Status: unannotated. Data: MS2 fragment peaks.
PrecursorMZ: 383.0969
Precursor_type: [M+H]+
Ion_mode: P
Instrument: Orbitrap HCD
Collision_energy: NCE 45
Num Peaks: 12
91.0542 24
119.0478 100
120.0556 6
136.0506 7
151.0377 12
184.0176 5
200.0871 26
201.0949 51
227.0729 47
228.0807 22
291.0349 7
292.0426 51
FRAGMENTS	291.0349 C12H8FN4O2S+, 201.0949 C13H12FN+, 200.0871 C13H11FN+, 184.0176 C6H6N3O2S+, 120.0556 C6H6N3+, 119.0478 C6H5N3+, 91.0542 C7H7+
DIAGNOSTIC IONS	91.0542 = benzyl/tropylium
FORMULA	C19H15FN4O2S
GROUPS	aniline nitrogen; sulfonamide; benzene ring; pyridine; aryl fluoride
SMILES	O=S(=O)(c1ccc2nncn2c1)N(Cc1ccccc1)c1cccc(F)c1
NAME	N-BENZYL-N-(3-FLUOROPHENYL)-[1,2,4]TRIAZOLO[4,3-A]PYRIDINE-6-SULFONAMIDE
